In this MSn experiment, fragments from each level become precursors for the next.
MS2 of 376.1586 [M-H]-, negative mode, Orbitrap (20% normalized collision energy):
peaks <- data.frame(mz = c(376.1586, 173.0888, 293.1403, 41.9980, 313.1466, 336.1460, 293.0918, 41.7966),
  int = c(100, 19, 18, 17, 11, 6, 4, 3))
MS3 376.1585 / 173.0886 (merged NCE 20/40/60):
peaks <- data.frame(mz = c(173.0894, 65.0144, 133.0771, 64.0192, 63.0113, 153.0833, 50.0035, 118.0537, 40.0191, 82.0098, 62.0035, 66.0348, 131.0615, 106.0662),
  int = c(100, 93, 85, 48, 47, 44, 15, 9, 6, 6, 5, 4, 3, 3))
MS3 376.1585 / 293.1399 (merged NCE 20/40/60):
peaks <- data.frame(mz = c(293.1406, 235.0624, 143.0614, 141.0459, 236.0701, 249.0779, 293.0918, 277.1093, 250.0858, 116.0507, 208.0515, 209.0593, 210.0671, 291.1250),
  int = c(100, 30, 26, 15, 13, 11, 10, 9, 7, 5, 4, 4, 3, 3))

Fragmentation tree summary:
C18H20F2N5O2-, minus C10H9N3O2 gives C8H11F2N2-
C18H20F2N5O2-, minus CH3F2NO gives C17H17N4O-
{"formula": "C18H21F2N5O2", "smiles": "CC(C)Cn1ncc(C(=O)Nc2ccc3c(c2)CCN3C(N)=O)c1C(F)F"}
